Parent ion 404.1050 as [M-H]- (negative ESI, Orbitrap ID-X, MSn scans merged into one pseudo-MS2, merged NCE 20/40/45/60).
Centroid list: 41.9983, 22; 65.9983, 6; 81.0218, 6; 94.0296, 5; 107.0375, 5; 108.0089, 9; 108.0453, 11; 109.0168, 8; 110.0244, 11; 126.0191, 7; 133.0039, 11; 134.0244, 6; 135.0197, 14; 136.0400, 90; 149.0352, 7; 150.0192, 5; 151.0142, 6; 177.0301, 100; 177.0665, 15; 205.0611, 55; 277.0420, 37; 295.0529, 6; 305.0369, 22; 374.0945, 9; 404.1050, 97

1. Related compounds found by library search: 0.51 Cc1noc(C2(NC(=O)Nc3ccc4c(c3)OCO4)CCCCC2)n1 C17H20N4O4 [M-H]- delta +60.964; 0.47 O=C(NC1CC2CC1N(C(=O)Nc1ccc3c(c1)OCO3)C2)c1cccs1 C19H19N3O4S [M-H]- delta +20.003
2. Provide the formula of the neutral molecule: C19H17F2N3O5
3. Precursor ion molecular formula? C19H16F2N3O5-
4. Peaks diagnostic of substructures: 41.9983 = cyanate
5. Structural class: Organoheterocyclic compounds > Pyridines and derivatives > Pyridinecarboxylic acids and derivatives
6. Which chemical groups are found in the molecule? amide, lactam, benzene ring, pyridine, aryl fluoride
7. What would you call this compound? Cabotegravir
8. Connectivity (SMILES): CC1COC2Cn3cc(C(=O)NCc4ccc(F)cc4F)c(=O)c(O)c3C(=O)N12
